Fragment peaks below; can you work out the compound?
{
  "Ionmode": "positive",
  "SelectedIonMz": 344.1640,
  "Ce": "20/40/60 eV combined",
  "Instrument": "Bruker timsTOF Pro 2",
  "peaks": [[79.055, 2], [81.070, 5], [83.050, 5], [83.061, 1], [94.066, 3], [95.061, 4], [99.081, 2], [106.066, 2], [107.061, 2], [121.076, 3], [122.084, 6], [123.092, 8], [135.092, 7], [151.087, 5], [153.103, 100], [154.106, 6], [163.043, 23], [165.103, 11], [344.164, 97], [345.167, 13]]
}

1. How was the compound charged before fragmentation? [M+H]+
2. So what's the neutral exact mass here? 343.1566
3. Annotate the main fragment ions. 165.103 C9H13N2O+, 163.043 C6H11O3S+, 153.103 C8H13N2O+, 135.092 C8H11N2+, 123.092 C7H11N2+
4. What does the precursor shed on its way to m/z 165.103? C6H13NO3S
5. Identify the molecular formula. C15H25N3O4S
6. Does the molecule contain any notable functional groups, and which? sulfonamide, pyrazole
7. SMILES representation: Cn1nccc1C1OCCC1CNS(=O)(=O)CC1CCOCC1
